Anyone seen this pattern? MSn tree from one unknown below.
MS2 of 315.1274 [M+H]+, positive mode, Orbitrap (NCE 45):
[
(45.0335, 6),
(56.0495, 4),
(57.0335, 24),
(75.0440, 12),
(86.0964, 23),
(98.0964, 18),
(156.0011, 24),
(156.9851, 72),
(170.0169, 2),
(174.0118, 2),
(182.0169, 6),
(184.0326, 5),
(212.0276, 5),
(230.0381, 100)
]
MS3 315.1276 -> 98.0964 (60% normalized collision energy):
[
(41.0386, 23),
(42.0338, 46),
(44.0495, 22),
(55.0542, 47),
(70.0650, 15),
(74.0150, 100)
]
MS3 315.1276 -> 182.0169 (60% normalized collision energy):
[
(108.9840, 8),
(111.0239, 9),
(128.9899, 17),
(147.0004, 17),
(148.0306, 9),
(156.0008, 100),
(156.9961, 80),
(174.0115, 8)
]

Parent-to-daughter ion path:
C15H21ClFN2O2+ -(C9H9ClFNO2)-> C6H12N+
C15H21ClFN2O2+ -(C6H15NO2)-> C9H6ClFN+
1. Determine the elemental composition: C15H20ClFN2O2
2. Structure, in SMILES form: O=C(NC(CO)CN1CCCCC1)c1cc(F)cc(Cl)c1
